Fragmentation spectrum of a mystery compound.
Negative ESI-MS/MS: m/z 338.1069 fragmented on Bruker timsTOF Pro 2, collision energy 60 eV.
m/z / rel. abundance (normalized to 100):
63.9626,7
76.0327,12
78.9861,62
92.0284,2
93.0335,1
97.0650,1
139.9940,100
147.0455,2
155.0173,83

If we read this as [M-H]-, the neutral should be 338.1069 + 1.0073 = 339.1142 Da.
Candidate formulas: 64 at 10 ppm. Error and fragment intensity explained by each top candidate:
C16H21NO5S +0.4 ppm, 100%
C9H21N7O3S2 -1.6 ppm, 100%
C10H22N5O4PS +3.4 ppm, 100%
Explained-intensity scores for C16H21NO5S and C9H21N7O3S2 are indistinguishable; the molecular formula is C16H21NO5S (+0.4 ppm, RDBE 7).
Given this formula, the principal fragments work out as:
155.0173 C7H7O2S-, loss of C9H13NO3
139.9940 C6H4O2S-, loss of C10H16NO3
78.9861 CH3O2S-, loss of C15H17NO3
76.0327 C6H4-, loss of C10H16NO5S
63.9626 O2S-, loss of C16H20NO3
Cleavage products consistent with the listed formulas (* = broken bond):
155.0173 *c1ccc(S(C)(=O)=O)cc1
139.9940 *c1ccc(S(*)(=O)=O)cc1
78.9861 *S(C)(=O)=O
76.0327 *c1ccc(*)cc1
Note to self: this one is CC1(NC(=O)c2ccc(S(C)(=O)=O)cc2)CCCCC1C(=O)O, C16H21NO5S.
